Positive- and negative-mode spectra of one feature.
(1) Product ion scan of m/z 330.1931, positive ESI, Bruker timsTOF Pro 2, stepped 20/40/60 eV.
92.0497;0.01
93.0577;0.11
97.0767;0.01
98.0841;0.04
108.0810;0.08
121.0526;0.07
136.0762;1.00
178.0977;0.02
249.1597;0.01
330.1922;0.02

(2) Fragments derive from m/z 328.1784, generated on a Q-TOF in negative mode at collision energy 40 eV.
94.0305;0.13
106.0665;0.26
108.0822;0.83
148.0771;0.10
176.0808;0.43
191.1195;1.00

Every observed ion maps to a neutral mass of 329.1858 from 330.1931 as [M+H]+; 329.1857 from 328.1784 as [M-H]-.
Composition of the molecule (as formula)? C17H23N5O2. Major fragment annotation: from the [M-H]- precursor, 191.1195 C11H15N2O-, 148.0771 C9H10NO-, 108.0822 C7H10N-, 106.0665 C7H8N-, 94.0305 C5H4NO-. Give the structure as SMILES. Cn1ccc(C(=O)NC2CCC(=O)NC2c2ccnn2C)c1CC.
